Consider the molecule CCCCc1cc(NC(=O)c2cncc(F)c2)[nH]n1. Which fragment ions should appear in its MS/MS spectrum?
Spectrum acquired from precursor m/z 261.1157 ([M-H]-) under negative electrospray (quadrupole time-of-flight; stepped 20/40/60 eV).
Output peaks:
    76.020 | 4 C5H2N-
    96.026 | 16 C5H3FN-
    121.028 | 30 C5H3N3O-
    134.036 | 2 C6H4N3O-
    164.083 | 100 C8H10N3O-
    261.116 | 94 C13H14FN4O-
Ion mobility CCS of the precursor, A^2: 163.5
